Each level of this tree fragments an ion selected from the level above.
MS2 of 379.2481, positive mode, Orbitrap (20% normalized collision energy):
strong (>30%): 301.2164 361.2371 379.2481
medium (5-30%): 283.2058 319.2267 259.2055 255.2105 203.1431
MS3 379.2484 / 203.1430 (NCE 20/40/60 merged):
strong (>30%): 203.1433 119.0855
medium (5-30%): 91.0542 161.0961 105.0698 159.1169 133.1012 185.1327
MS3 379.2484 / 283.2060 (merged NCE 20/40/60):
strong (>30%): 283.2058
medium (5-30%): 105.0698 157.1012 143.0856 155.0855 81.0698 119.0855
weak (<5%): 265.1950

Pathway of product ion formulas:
C22H35O5+, minus C8H16O4 gives C14H19O+
C22H35O5+, minus C2H8O4 gives C20H27O+
adduct: [M+H]+
formula: C22H34O5
smiles: CC(=O)OCC1=CC(=O)CC2C1(C)CCC(C)C2(C)CCC(C)CC(=O)O
